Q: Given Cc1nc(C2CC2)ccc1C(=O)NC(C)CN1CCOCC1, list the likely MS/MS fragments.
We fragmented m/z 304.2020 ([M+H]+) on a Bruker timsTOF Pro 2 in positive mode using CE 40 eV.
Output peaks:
LARGE, >30% at m/z 117.058 [C8H7N+], 132.081 [C9H10N+], 160.076 [C10H10NO+], 217.134 [C13H17N2O+].
MEDIUM, 5-30% at m/z 105.070, 128.107 [C7H14NO+].
SMALL, <5% at m/z 104.050 [C7H6N+], 115.054 [C9H7+], 130.065 [C9H8N+], 131.073 [C9H9N+], 159.099.
